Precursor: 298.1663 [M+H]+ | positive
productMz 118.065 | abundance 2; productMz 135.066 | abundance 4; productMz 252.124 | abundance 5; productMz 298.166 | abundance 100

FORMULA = C16H19N5O
FRAGMENTS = 252.124 C14H14N5+; 135.066 C6H7N4+
SMILES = CCOCc1ccccc1CNc1ccc2nc(C)nn2n1
INSTRUMENT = Orbitrap ID-X
COLLISION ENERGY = 20% (normalized)
